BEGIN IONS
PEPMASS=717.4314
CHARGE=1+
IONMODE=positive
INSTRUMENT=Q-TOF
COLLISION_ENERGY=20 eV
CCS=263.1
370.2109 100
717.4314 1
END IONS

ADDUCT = [2M+Na]+
NEUTRAL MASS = 347.2209
FORMULA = C19H29N3O3
